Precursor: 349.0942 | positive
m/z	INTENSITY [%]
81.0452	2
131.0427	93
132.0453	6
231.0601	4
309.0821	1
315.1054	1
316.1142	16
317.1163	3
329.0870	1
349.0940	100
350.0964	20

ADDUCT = [M+H]+
FORMULA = C16H14F2N4OS
FRAGMENTS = 231.0601 C12H11N2OS+; 131.0427 C5H5F2N2+
SMILES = n1(C(F)F)ccnc1CSc1nc(=O)c(C)c(-c2ccccc2)[nH]1
INSTRUMENT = Bruker timsTOF Pro 2
COLLISION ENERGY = 20 eV
CCS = 173.2
